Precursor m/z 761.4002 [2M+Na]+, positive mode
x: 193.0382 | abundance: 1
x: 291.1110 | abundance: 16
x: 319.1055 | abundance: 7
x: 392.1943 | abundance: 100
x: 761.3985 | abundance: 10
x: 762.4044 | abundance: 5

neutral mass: 369.2052
formula: C21H27N3O3
smiles: CCN(CC)C(=O)C1(NC(=O)c2cc3ccccc3c(=O)[nH]2)CCCCC1
instrument: Bruker timsTOF Pro 2
collision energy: 20/40/60 eV combined
ccs: 268.0
